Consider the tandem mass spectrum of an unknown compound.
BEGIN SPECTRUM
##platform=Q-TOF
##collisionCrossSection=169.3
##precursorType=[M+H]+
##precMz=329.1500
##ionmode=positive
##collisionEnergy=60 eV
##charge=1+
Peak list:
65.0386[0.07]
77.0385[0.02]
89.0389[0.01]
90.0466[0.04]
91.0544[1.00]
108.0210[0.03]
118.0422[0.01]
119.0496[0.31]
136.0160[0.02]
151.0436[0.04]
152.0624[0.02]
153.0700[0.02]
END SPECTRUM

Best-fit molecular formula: C18H20N2O4. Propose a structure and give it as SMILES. COc1cccc(C(N)=O)c1OCc1cccc(C(=O)N(C)C)c1.
